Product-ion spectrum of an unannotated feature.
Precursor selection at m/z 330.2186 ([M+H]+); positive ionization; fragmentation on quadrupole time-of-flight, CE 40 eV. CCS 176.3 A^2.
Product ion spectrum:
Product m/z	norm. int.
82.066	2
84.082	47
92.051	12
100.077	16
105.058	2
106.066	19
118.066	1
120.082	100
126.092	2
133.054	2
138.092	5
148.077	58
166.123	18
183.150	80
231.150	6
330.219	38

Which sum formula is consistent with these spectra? C19H27N3O2
Compound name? 1'-[3-(pyridin-4-yl)butanoyl]-[1,4'-bipiperidin]-2-one
Q: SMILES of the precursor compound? CC(CC(=O)N1CCC(N2CCCCC2=O)CC1)c1ccncc1
